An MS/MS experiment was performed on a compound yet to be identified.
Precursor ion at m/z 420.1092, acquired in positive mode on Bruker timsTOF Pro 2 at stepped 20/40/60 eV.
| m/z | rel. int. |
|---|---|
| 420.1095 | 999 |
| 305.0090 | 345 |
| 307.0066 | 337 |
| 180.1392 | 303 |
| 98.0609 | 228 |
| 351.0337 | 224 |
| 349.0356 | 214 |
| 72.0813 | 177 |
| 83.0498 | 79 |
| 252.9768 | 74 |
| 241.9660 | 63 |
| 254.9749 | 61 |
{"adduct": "[M+H]+", "formula": "C20H23BrFN3O", "smiles": "O=C(CC1CCN(c2ccc3cc(Br)c(F)cc3n2)CC1)N1CCCC1"}
